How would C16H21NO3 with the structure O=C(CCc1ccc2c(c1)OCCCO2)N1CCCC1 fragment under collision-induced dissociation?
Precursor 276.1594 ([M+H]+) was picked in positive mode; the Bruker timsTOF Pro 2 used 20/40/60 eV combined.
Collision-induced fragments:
peakList <- data.frame(mz = c(72.0811, 77.0388, 105.0337, 107.0492, 123.0445, 135.0446, 163.0760, 276.1600),
  h = c(23, 10, 5, 4, 12, 44, 71, 100),
  assignment = c("C4H10N+", "C6H5+", "C7H5O+", "C7H7O+", "C7H7O2+", "C8H7O2+", "C10H11O2+", "C16H22NO3+"))
